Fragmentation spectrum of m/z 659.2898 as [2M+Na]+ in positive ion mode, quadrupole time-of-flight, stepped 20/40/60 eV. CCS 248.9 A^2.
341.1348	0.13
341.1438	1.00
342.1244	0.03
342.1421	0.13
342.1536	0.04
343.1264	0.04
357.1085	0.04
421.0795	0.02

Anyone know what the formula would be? C16H22N4OS
Rings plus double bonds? 8
